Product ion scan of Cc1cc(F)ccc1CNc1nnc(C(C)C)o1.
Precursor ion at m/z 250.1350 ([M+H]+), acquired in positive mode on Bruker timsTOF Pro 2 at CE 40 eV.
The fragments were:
strong (>30%): 123.061 [C8H8F+]
medium (5-30%): 77.039 [C6H5+] 103.054 [C8H7+]
weak (<5%): 97.045 [C6H6F+]
